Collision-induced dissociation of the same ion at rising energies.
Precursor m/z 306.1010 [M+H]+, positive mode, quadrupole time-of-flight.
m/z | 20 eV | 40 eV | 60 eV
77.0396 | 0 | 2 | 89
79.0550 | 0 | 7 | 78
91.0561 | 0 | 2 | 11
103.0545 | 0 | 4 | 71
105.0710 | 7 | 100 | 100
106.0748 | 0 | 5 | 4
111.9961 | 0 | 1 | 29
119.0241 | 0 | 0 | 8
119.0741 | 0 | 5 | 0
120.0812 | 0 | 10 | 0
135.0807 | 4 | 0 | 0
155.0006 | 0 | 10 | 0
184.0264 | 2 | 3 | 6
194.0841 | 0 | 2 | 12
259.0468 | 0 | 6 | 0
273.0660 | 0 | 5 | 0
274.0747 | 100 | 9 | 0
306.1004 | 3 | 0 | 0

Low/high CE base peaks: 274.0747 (C14H13ClN3O+) / 105.0710 (C8H9+).
Label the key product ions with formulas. 274.0747 C14H13ClN3O+, 194.0841 C13H10N2+, 155.0006 C6H4ClN2O+, 120.0812 C8H10N+, 111.9961 C5H3ClN+, 105.0710 C8H9+, 103.0545 C8H7+, 91.0561 C7H7+. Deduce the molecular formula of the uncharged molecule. C15H16ClN3O2. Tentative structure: COCc1cccc(CNc2ncc(C(N)=O)cc2Cl)c1.
